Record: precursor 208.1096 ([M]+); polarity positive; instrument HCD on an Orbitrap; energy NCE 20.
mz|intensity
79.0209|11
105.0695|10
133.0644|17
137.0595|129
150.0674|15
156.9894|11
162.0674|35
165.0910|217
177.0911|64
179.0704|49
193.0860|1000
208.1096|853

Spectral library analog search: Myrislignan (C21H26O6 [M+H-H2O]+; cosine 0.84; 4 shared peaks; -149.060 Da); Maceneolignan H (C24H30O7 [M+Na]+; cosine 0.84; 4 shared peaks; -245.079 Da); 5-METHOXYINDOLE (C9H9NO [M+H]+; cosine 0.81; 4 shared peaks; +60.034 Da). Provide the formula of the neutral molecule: C12H16O3. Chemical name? alpha-Asarone. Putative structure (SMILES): CC=Cc1cc(OC)c(OC)cc1OC. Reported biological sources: Acorus calamus, Acorus gramineus and 28 more.
